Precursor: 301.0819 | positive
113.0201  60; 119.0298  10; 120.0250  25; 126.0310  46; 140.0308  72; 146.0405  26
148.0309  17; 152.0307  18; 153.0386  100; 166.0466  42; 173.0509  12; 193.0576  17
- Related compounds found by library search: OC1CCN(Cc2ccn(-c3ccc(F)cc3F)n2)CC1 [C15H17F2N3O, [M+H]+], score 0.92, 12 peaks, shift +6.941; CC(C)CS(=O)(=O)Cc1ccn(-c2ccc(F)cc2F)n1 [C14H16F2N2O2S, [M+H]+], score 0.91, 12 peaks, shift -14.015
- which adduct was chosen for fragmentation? [M+H]+
- Deduce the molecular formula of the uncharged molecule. C13H14F2N2O2S
- Elucidated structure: COCCS(=O)Cc1ccn(-c2ccc(F)cc2F)n1
- Which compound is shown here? 1-(2,4-difluorophenyl)-3-[(2-methoxyethanesulfinyl)methyl]-1H-pyrazole
- MS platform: Bruker timsTOF Pro 2
- Collision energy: 60 eV
- Collision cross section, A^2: 162.4
